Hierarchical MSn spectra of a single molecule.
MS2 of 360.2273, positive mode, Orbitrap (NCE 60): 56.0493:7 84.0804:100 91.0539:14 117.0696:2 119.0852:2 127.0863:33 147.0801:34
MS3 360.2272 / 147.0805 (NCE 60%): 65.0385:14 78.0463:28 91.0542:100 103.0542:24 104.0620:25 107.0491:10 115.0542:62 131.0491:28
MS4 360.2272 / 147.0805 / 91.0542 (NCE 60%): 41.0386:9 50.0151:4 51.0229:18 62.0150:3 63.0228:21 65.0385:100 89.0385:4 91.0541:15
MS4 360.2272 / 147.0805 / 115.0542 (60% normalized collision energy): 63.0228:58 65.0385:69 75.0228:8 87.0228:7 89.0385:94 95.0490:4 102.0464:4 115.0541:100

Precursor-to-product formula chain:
C20H30N3O3+, minus C10H19N3O2 gives C10H11O+, minus C3H4O gives C7H7+
C20H30N3O3+, minus C10H19N3O2 gives C10H11O+, minus CH4O gives C9H7+
How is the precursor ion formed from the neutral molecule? [M+H]+. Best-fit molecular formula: C20H29N3O3. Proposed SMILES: COc1cccc2c1CCC2NC(=O)N1CCCC1CN1CCOCC1.
